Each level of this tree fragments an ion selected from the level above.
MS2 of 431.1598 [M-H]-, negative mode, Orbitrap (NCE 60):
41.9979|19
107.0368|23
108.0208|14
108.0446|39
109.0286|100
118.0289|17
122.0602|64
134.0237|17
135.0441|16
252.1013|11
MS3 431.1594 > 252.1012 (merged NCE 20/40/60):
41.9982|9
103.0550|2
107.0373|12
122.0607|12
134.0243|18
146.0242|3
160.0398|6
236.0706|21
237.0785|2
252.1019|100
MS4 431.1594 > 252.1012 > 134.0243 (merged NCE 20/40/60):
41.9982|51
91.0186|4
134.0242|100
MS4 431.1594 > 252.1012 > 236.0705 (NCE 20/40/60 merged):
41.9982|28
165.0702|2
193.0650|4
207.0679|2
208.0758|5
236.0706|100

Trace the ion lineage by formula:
C25H23N2O5- -(C9H9NO3)-> C16H14NO2- -(C9H10)-> C7H4NO2-
C25H23N2O5- -(C9H9NO3)-> C16H14NO2- -(CH4)-> C15H10NO2-
FORMULA: C25H24N2O5
SMILES: COc1cccc(NC(=O)C(Cc2ccccc2)NC(=O)C2COc3ccccc3O2)c1
NAME: EiM08-08788
